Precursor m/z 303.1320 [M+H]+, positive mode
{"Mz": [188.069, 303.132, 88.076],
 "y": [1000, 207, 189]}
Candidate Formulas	C14H17F3N2O2 (+1.7 ppm), C11H19ClN6O2 (-3.6 ppm), C7H14F4N8O (+6.8 ppm), C11H18N4O6 (+6.9 ppm), C9H20F2N4O3S (+7.6 ppm); 38 CHNOPSFCl formulas within 10 ppm
Formula	C14H17F3N2O2
Smiles	Cc1ccc(C(F)(F)F)cc1NCC(=O)N1CCOCC1
Instrument	Bruker timsTOF Pro 2
Collision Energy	20 eV
Ccs	168.2
